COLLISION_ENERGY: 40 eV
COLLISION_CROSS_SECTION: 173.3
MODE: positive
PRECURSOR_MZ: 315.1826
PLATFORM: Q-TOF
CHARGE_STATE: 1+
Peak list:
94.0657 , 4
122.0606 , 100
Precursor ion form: [M+H]+
Write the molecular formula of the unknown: C17H22N4O2
Identify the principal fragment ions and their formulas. 122.0606 C7H8NO+, 94.0657 C6H8N+
Inferred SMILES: O=C(c1ccc(C)n1C)N1CCC2(CC1)CC2c1nnc(C)o1
